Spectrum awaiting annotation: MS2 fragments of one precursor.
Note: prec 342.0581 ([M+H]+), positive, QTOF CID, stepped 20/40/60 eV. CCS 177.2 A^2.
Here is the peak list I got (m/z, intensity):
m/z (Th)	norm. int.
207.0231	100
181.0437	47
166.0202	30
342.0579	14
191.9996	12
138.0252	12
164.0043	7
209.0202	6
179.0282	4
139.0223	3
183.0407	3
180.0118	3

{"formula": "C13H15N3O4S2", "name": "1-(1,1-dioxo-1lambda6-thiolan-3-yl)-3-(6-methoxy-1,3-benzothiazol-2-yl)urea", "smiles": "COc1ccc2nc(NC(=O)NC3CCS(=O)(=O)C3)sc2c1"}
